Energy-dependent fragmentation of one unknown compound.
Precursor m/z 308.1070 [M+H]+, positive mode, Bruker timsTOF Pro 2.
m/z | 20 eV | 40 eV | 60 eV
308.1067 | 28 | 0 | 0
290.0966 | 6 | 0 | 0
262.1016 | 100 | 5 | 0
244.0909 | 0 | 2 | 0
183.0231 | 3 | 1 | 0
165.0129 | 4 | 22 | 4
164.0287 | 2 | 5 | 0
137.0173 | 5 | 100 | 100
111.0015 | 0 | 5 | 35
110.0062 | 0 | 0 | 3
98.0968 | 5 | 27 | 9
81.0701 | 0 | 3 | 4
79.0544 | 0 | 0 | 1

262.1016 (C13H16N3OS+) dominates at low energy and 137.0173 (C6H5N2S+) at high energy.
Note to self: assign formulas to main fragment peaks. 262.1016 C13H16N3OS+, 165.0129 C7H5N2OS+, 137.0173 C6H5N2S+, 98.0968 C6H12N+
Molecular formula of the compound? C14H17N3O3S
Structure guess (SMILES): O=C(Cc1cn2ccsc2n1)NC1(C(=O)O)CCCCC1
